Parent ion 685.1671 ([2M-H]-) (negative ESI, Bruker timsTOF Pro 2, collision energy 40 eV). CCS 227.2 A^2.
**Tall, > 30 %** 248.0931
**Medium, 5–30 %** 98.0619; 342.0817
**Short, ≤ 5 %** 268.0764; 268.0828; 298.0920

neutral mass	343.0867
formula	C15H15F2NO6
groups	carboxylic acid; amide; benzene ring
name	1-({[6-(difluoromethoxy)-1,3-dioxaindan-5-yl]methyl}(methyl)carbamoyl)cyclopropane-1-carboxylic acid
smiles	CN(Cc1cc2c(cc1OC(F)F)OCO2)C(=O)C1(C(=O)O)CC1
